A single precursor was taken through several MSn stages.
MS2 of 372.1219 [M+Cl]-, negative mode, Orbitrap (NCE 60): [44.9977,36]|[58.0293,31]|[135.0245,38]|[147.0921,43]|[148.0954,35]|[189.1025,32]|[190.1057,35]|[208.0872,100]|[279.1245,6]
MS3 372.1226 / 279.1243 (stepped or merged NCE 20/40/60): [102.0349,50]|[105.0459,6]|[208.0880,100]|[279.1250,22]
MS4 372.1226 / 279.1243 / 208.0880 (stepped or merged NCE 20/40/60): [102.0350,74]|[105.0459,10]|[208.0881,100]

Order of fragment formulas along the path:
C18H19ClN5O2-, minus C2H4ClNO gives C16H15N4O-, minus C3H5NO gives C13H10N3-
FORMULA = C18H19N5O2
SMILES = CNC(=O)NCCC(=O)Nc1ccc(-n2ncc3ccccc32)cc1
